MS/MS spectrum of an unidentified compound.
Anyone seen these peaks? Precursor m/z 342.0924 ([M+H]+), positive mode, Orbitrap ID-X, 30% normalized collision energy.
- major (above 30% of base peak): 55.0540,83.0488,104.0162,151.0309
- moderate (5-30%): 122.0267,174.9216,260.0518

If [M+H]+ is correct, the neutral compound is 342.0924 - 1.0073 = 341.0851 Da.
Elemental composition C16H20ClNO3S (-0.3 ppm, RDBE 7), picked from 40 formulas within 5 ppm.
Given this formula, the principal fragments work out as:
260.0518 C11H15ClNO2S+, loss of C5H6O
151.0309 C9H8Cl+, loss of C7H13NO3S
122.0267 C3H8NO2S+, loss of C13H13ClO
104.0162 C3H6NOS+, loss of C13H15ClO2
83.0488 C5H7O+, loss of C11H14ClNO2S
55.0540 C4H7+, loss of C12H14ClNO3S
Note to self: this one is O=C(C1CCC1)N1CCC(c2ccccc2Cl)S(=O)(=O)CC1, C16H20ClNO3S.
